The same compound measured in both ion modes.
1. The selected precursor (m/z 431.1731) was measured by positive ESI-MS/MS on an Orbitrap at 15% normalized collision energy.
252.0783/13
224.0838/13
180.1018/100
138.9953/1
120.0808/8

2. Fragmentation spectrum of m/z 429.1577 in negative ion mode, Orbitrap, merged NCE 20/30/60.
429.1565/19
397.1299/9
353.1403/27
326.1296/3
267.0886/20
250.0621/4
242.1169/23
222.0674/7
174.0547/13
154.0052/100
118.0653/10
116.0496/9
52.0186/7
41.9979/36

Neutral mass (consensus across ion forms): 430.1658 from 431.1731 as [M+H]+; 430.1650 from 429.1577 as [M-H]-
Molecular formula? C23H27ClN2O4
Which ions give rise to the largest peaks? from the [M+H]+ precursor, 252.0783 C13H15ClNO2+; 224.0838 C12H15ClNO+; 180.1018 C10H14NO2+; 120.0808 C8H10N+
Proposed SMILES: COC(=O)C(Cc1ccccc1)NC(=O)C(CC(C)C)NC(=O)c1ccc(Cl)cc1
